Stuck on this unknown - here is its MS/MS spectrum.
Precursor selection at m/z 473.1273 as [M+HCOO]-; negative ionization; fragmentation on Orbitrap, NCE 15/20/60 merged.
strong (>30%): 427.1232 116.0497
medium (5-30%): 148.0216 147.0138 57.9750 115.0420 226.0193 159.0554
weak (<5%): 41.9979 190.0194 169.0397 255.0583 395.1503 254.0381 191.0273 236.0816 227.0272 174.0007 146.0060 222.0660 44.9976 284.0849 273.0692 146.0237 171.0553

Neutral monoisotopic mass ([M+HCOO]-): 473.1273 - 44.9982 = 428.1291 Da
Exam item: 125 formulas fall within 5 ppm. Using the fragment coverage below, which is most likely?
C17H17FN10OS -0.1 ppm, 58%
C19H20F4N4OS -0.7 ppm, 58%
C16H19ClF2N8O2 +0.8 ppm, 56%
C18H25ClN4O4S +1.4 ppm, 57%
C24H20N4O2S -3.7 ppm, 58%
Tie-break: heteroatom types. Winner C24H20N4O2S (-3.7 ppm, RDBE 17); runner-up C17H17FN10OS needs more element kinds.
Subformula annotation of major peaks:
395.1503 C24H19N4O2-, loss of CH2O2S
255.0583 C14H11N2OS-, loss of C11H10N2O3
254.0381 C13H8N3OS-, loss of C12H13NO3
227.0272 C12H7N2OS-, loss of C13H14N2O3
148.0216 C8H6NS-, loss of C17H15N3O4
147.0138 C8H5NS-, loss of C17H16N3O4
116.0497 C8H6N-, loss of C17H15N3O4S
115.0420 C8H5N-, loss of C17H16N3O4S
41.9979 CNO-, loss of C24H21N3O3S; cyanate
Here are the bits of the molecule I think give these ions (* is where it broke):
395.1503 *c1cc(CNC(=O)c2cccc3[nH]ccc23)ccc1N(CC)C(=O)c1cccnc1*
255.0583 *c1ccc2c(c1)Sc1ncccc1C(=O)N2CC
254.0381 *NCc1ccc2c(c1)Sc1ncccc1C(=O)N2*
227.0272 *c1ccc2c(c1)Sc1ncccc1C(=O)N2*
Matched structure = N-[(6-ETHYL-5-OXO-5,6-DIHYDROPYRIDO[2,3-B][1,5]BENZOTHIAZEPIN-9-YL)METHYL]-1H-INDOLE-4-CARBOXAMIDE, C24H20N4O2S, CCN1C(=O)c2cccnc2Sc2cc(CNC(=O)c3cccc4[nH]ccc34)ccc21
